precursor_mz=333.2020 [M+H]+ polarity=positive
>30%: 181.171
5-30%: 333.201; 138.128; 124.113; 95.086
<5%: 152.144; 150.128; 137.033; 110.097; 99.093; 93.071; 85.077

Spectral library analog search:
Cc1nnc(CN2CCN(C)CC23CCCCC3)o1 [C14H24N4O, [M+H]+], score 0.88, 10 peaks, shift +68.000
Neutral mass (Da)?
332.1936
Which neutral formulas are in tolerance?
C18H33ClOS (+2.0 ppm), C14H23F3N6 (+3.3 ppm), C13H25FN6O3 (-7.5 ppm), C9H26F2N8OS (+8.7 ppm); 27 CHNOPSFCl formulas within 10 ppm
Deduce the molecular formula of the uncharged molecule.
C14H23F3N6
What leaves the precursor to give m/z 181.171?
C3H3F3N4
Write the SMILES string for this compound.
CN1CCN(Cc2nnnn2CC(F)(F)F)C2(CCCCC2)C1
Instrument:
Bruker timsTOF Pro 2
CE:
20/40/60 eV combined
Collision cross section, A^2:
171.5
